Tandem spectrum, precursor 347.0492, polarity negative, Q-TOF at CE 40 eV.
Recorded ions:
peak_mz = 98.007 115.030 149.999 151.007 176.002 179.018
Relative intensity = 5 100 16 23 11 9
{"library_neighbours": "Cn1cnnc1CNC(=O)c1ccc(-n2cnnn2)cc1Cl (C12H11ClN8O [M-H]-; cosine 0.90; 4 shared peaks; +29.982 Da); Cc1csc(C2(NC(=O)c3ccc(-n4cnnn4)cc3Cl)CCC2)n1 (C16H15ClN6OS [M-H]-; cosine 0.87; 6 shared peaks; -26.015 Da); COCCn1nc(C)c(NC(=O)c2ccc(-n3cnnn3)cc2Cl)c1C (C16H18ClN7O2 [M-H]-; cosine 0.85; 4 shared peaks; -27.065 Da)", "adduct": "[M-H]-", "neutral_mass": "348.0560", "candidate_formulas": "C9H15F6O5P (+1.0 ppm), C14H13ClN6OS (+1.3 ppm), C10H17N6O2PS2 (-7.8 ppm); 133 CHNOPSFCl formulas within 10 ppm", "formula": "C14H13ClN6OS", "groups": "amide; benzene ring; thiazole; aryl chloride", "smiles": "Cc1cnc(C(C)NC(=O)c2ccc(-n3cnnn3)cc2Cl)s1", "name": "2-chloro-N-[1-(5-methyl-1,3-thiazol-2-yl)ethyl]-4-(1H-1,2,3,4-tetrazol-1-yl)benzamide"}
